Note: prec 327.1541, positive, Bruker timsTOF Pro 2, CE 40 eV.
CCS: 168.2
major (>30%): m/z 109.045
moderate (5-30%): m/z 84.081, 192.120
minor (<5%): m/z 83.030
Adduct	[M+H]+
Formula	C16H23FN2O2S
Smiles	O=S(=O)(Cc1ccc(F)cc1)N1CCCC1CN1CCCC1
